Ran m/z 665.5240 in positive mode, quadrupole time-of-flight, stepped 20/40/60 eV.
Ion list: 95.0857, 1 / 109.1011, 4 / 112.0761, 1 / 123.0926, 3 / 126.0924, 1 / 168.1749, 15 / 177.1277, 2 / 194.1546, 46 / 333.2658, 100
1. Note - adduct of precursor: [2M+H]+
2. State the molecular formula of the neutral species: C19H32N4O
3. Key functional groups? urea; pyrazole
4. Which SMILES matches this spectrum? CC(Cc1cnn(C)c1)NC(=O)N1CCCC2(CCCCC2)CC1
